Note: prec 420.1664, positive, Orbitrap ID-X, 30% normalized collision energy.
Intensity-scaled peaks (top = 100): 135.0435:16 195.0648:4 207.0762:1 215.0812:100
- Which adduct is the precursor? [M+H]+
- Molecule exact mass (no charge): 419.1594
- Determine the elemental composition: C22H21N5O4
- Which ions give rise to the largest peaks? 215.0812 C12H11N2O2+
- Structure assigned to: N-{[5-(4-METHOXYPHENYL)-1,2,4-OXADIAZOL-3-YL]METHYL}-4-[5-(PROPAN-2-YL)-1,2,4-OXADIAZOL-3-YL]BENZAMIDE
- Candidate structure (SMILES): COc1ccc(-c2nc(CNC(=O)c3ccc(-c4noc(C(C)C)n4)cc3)no2)cc1
